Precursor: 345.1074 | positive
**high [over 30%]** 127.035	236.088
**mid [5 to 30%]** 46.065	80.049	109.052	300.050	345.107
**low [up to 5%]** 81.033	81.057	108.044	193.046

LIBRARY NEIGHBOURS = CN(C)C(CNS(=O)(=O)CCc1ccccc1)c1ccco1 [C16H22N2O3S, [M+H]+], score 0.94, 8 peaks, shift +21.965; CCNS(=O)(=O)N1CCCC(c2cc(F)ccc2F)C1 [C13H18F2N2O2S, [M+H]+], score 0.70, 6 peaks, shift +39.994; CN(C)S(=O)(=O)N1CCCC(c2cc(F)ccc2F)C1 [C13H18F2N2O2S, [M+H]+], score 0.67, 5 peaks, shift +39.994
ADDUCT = [M+H]+
CANDIDATE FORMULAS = C19H21O2PS (+0.4 ppm), C15H18F2N2O3S (-1.4 ppm), C18H17FN2O2S (+1.9 ppm), C7H17ClF4N6O3 (+4.2 ppm); 45 CHNOPSFCl formulas within 5 ppm
FORMULA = C15H18F2N2O3S
FRAGMENTS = 300.050 C13H12F2NO3S+; 127.035 C7H5F2+; 109.052 C6H7NO+; 80.049 C5H6N+; 46.065 C2H8N+
SMILES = CN(C)C(CNS(=O)(=O)Cc1cc(F)ccc1F)c1ccco1
INSTRUMENT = Orbitrap ID-X
COLLISION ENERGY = stepped or merged NCE 15/20/60
